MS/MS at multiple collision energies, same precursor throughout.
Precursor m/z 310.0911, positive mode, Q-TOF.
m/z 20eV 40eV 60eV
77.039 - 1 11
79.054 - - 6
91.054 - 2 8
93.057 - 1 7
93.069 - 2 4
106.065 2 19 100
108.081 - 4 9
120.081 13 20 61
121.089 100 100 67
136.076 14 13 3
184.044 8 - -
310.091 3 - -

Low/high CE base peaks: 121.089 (C8H11N+) / 106.065 (C7H8N+).
1. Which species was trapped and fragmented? [M+H]+
2. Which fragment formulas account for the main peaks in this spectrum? 121.089 C8H11N+, 120.081 C8H10N+, 106.065 C7H8N+, 77.039 C6H5+
3. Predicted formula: C15H16FNO3S
4. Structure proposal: COc1ccc(F)cc1S(=O)(=O)Nc1cc(C)cc(C)c1
5. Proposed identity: N-(3,5-dimethylphenyl)-5-fluoro-2-methoxybenzene-1-sulfonamide
